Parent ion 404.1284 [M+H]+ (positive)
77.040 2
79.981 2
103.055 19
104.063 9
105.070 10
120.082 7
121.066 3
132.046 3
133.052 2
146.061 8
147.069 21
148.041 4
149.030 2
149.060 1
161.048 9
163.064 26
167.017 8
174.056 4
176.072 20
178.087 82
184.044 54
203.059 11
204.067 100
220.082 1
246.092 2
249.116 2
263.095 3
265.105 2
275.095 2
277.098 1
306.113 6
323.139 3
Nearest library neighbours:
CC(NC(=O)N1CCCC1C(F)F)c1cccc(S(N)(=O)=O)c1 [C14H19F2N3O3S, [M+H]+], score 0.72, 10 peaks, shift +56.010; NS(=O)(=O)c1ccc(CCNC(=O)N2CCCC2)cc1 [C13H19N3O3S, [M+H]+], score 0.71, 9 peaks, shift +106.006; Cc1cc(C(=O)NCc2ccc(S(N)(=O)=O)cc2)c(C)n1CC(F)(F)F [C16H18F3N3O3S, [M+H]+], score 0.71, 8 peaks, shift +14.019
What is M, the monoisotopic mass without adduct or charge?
403.1202
Formula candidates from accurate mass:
C19H18F5NO3 (+1.1 ppm), C15H17F4N7S (+2.2 ppm), C19H21N3O5S (+2.3 ppm), C10H22ClF4N5O5 (-8.5 ppm); 159 CHNOPSFCl formulas within 10 ppm
Based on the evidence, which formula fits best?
C19H21N3O5S
Structure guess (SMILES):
COc1cc(OC)c2[nH]c(C(=O)NC(C)c3cccc(S(N)(=O)=O)c3)cc2c1
Best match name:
5,7-dimethoxy-N-[1-(3-sulfamoylphenyl)ethyl]-1H-indole-2-carboxamide
Instrument:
Bruker timsTOF Pro 2
Collision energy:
40 eV
Collision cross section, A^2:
202.6
